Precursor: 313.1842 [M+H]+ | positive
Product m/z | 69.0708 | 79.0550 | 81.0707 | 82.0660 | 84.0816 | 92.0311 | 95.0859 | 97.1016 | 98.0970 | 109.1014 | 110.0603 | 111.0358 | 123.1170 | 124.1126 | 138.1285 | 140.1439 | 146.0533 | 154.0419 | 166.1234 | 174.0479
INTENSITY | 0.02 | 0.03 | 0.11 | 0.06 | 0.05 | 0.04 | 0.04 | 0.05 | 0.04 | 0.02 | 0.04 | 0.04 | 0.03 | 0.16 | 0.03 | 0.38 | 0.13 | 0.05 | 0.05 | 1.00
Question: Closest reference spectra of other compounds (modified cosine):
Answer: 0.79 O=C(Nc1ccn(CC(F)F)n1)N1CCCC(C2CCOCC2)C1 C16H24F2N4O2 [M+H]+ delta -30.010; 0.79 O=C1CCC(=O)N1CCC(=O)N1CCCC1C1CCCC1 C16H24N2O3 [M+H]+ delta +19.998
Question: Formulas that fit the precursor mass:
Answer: C17H26ClFN2 (+0.2 ppm), C15H22F2N4O (+2.4 ppm), C13H28O8 (-4.8 ppm), C9H25ClN8O2 (-6.3 ppm); 23 CHNOPSFCl formulas within 10 ppm
Question: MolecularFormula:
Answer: C15H22F2N4O
Question: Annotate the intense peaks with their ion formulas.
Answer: 174.0479 C6H6F2N3O+, 146.0533 C5H6F2N3+, 140.1439 C9H18N+, 124.1126 C8H14N+, 81.0707 C6H9+
Question: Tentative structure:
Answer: CC(C)(C)C1=CCN(C(=O)Nc2cnn(CC(F)F)c2)CC1
Question: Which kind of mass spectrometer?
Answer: Bruker timsTOF Pro 2
Question: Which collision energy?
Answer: 40 eV
Question: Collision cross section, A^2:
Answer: 180.8
